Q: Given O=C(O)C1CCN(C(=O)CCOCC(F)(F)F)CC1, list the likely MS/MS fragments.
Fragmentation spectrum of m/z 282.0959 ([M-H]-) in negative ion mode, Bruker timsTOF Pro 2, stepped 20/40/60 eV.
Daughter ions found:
strong (>30%): 182.0826
medium (5-30%): 68.9966 99.0069 128.0717 138.0927 282.0959
weak (<5%): 79.0036
Ion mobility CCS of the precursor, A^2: 166.8
